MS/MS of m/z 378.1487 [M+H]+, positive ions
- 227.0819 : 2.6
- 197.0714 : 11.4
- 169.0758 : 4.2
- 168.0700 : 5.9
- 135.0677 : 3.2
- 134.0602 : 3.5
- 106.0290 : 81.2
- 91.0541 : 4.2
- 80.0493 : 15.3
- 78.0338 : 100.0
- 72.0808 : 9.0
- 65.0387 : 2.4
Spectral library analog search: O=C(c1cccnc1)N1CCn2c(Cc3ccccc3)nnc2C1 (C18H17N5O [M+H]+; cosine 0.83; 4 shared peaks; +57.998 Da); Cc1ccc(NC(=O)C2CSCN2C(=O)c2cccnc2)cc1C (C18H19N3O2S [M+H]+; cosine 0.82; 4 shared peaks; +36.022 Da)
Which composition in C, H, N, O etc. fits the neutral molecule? C18H23N3O4S
Annotated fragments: 197.0714 C12H9N2O+, 106.0290 C6H4NO+, 80.0493 C5H6N+, 78.0338 C5H4N+, 72.0808 C4H10N+
Molecular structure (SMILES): CCOc1ccc(NC(=O)c2cccnc2)cc1S(=O)(=O)N(CC)CC
Which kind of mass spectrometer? Bruker timsTOF Pro 2
Energy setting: 60 eV
Collision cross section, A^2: 184.0
